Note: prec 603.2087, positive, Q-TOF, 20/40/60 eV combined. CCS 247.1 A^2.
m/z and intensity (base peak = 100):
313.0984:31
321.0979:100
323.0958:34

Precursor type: [2M+Na]+. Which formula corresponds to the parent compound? C15H18N2O2S. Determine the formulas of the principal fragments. 313.0984 C15H18N2NaO2S+.
